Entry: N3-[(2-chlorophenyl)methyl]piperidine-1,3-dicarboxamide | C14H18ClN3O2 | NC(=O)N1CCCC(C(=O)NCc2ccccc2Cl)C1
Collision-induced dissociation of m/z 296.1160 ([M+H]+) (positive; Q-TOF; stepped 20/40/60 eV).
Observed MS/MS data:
TALL [> 30 %]: 125.016 [C7H6Cl+], 279.090 [C14H16ClN2O2+]
MEDIUM [5–30 %]: 84.081 [C5H10N+], 89.039 [C7H5+], 112.076 [C6H10NO+]
SHORT [≤ 5 %]: 98.999, 155.082 [C7H11N2O2+]
